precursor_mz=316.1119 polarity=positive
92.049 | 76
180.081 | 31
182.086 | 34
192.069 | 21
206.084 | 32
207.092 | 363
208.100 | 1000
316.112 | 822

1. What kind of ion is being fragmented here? [M+H]+
2. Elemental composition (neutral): C16H17N3O2S
3. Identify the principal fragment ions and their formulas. 208.100 C14H12N2+; 207.092 C14H11N2+; 206.084 C14H10N2+
4. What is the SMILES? Cc1ccn2cc(-c3ccc(S(=O)(=O)N(C)C)cc3)nc2c1
5. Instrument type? Bruker timsTOF Pro 2
6. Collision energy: 20/40/60 eV combined
7. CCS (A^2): 179.0
